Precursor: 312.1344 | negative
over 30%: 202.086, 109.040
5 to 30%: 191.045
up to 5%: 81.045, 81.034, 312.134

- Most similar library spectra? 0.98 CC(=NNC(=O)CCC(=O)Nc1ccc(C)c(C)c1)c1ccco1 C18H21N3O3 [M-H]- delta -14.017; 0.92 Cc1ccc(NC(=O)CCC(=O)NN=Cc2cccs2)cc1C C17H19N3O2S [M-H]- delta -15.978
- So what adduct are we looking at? [M-H]-
- Neutral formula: C17H19N3O3
- Deduce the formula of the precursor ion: C17H18N3O3-
- Main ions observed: 202.086 C12H12NO2-; 191.045 C9H7N2O3-; 109.040 C5H5N2O-; 81.045 C4H5N2-
- Elucidated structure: Cc1ccc(NC(=O)CCC(=O)NN=Cc2ccco2)c(C)c1
- Which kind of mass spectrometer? Orbitrap ID-X
- CE: 15% (normalized)
